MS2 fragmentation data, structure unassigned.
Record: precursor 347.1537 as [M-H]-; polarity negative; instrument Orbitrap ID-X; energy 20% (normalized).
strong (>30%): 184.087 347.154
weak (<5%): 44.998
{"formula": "C17H24N4O2S", "smiles": "n1(CCNS(=O)(=O)CCCC)nc(-c2ccccn2)cc1C1CC1"}
